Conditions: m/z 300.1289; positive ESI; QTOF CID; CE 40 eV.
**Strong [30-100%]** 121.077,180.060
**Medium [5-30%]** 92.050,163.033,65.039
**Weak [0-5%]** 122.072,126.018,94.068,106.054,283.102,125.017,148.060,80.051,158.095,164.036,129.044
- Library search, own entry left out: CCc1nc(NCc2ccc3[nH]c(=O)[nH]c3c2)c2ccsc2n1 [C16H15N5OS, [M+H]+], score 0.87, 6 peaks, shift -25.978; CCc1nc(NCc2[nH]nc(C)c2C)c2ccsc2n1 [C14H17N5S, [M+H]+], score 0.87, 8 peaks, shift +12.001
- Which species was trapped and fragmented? [M+H]+
- Write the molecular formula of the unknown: C15H17N5S
- What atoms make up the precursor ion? C15H18N5S+
- Which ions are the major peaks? 180.060 C8H10N3S+, 121.077 C7H9N2+, 92.050 C6H6N+
- Elucidated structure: s1ccc2c(NCc3ncccc3NC)nc(CC)nc12
